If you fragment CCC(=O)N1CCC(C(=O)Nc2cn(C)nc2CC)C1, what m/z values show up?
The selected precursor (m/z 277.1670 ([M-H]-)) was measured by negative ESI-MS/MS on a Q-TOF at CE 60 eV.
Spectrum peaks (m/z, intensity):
mz,intensity
72.045,14
82.029,5
107.026,17
121.030,11
136.052,100
136.055,18
164.083,10
178.099,30
Collision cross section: 174.9
